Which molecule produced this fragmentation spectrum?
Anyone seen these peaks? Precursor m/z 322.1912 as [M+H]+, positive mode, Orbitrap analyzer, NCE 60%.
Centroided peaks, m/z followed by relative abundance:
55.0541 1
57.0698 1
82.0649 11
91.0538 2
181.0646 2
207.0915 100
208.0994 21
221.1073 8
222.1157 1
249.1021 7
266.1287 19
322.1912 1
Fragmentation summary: 266.1287 C16H16N3O+, 221.1073 C15H13N2+, 208.0994 C14H12N2+, 207.0915 C14H11N2+, 82.0649 C5H8N+. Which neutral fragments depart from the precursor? C4H8 (butene) to 266.1287. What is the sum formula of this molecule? C20H23N3O. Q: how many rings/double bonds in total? 11. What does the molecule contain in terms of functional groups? amide; benzene ring; imidazole. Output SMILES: CC(C)(C)NC(=O)CCc1ccc2nc(-c3ccccc3)[nH]c2c1.
